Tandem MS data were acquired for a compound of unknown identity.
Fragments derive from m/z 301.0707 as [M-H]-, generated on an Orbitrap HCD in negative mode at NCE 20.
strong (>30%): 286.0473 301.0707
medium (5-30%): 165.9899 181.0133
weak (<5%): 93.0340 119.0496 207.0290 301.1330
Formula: C16H14O6
Class: Phenylpropanoids and polyketides / Flavonoids
Smiles: COc1c(O)cc2c(c1O)C(=O)CC(c1ccc(O)cc1)O2
Name: 6-Methoxynaringenin
Reported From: Scutellaria barbata, Scutellaria baicalensis
